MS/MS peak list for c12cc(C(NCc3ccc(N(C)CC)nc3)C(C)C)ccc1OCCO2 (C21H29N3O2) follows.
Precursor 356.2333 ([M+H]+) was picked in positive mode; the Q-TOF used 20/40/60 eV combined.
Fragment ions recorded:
92.0496:4 93.0576:3 94.0652:4 109.0766:7 121.0765:22 122.0967:3 123.0921:15 135.0923:3 137.1078:4 149.0600:5 149.1074:3 150.1151:3 151.1236:100 206.1179:31 356.2339:81
Collision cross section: 183.5
